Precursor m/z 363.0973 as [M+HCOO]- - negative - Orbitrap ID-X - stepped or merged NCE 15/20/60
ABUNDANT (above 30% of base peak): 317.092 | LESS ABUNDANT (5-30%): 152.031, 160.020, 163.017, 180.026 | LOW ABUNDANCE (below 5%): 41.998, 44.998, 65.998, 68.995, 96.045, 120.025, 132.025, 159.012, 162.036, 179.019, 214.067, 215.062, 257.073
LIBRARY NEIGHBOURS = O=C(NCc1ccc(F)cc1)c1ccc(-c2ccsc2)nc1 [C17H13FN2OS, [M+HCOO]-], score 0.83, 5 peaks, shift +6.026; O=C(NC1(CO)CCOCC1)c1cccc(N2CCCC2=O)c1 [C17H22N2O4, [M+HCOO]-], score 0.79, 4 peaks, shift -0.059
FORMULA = C14H14F4N2O2
PRECURSOR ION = C15H15F4N2O4-
FRAGMENTS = 317.092 C14H13F4N2O2-, 163.017 C7H3F4-, 160.020 C9H3FNO-
NEUTRAL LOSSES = CH2O2 (formic acid from the adduct) to 317.092
SMILES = O=C1CCCC(C(=O)NCc2ccc(F)cc2C(F)(F)F)N1
